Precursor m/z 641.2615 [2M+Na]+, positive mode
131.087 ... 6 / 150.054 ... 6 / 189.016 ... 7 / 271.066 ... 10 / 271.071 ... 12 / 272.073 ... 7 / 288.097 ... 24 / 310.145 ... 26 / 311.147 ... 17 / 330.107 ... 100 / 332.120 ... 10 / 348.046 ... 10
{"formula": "C19H19NO3", "precursor_ion": "C38H38N2NaO6+", "groups": "carboxylic acid; amide; benzene ring", "smiles": "C1CC1(C(=O)NCc1ccc(C(=O)O)cc1)c1cccc(C)c1", "instrument": "Bruker timsTOF Pro 2", "collision_energy": "20/40/60 eV combined", "ccs": "246.9"}
